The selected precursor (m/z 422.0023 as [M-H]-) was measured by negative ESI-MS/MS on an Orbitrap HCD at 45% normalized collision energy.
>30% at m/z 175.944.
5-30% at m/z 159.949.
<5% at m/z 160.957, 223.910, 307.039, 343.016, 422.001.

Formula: C19H15Cl2NO4S
Smiles: COc1ccc(-c2ccccc2)cc1NS(=O)(=O)c1cc(Cl)cc(Cl)c1O
